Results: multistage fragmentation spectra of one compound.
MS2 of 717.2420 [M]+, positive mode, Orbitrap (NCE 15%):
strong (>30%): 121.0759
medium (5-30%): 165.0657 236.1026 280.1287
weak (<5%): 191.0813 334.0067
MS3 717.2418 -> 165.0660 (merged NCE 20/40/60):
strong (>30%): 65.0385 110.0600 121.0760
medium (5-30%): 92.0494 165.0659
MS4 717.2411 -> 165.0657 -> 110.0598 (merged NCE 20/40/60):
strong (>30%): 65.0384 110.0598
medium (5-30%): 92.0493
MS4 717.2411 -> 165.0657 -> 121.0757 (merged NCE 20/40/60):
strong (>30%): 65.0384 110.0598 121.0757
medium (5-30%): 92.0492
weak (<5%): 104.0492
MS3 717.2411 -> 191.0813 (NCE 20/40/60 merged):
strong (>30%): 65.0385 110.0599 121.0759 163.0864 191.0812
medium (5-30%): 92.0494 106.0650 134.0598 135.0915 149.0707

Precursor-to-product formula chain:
C35H35F2N8O5S+ -(C27H26F2N6O3S)-> C8H9N2O2+ -(C2HNO)-> C6H8NO+
C35H35F2N8O5S+ -(C27H26F2N6O3S)-> C8H9N2O2+ -(CO2)-> C7H9N2+
Best-fit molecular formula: C35H35F2N8O5S+
Which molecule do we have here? Isavuconazonium
What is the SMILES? c1cc(F)c(C(O)(Cn2c[n+](C(C)OC(=O)N(C)c3ncccc3COC(=O)CNC)cn2)C(C)c2nc(-c3ccc(C#N)cc3)cs2)cc1F
